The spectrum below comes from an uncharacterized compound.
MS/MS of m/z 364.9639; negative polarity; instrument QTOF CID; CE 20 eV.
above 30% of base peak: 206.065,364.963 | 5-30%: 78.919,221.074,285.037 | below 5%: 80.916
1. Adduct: [M-H]-
2. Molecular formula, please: C11H15BrN2O3S2
3. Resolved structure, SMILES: C=C(C)CN(CC)C(=O)c1cc(S(N)(=O)=O)c(Br)s1
